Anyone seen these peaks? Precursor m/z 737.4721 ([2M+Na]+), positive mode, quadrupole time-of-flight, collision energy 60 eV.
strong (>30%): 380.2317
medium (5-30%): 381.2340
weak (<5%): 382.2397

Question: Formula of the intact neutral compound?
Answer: C21H31N3O2
Question: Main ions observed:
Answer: 380.2317 C21H31N3NaO2+
Question: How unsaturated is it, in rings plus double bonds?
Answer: 8
